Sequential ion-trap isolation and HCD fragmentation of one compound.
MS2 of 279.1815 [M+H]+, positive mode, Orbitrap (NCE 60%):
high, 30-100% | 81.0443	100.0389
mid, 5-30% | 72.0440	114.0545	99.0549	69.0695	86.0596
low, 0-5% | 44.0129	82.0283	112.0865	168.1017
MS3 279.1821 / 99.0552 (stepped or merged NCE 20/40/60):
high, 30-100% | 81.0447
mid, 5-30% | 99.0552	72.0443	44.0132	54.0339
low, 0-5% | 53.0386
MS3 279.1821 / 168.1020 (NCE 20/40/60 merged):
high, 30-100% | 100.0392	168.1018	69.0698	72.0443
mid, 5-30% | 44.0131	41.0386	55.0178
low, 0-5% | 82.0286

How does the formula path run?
C14H23N4O2+, minus C10H16N2O gives C4H7N2O+
C14H23N4O2+, minus C5H9N3 gives C9H14NO2+
Molecular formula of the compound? C14H22N4O2. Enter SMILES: C(CC(=O)N(C)Cc1ccn[nH]1)C(=O)NC1CCCC1.
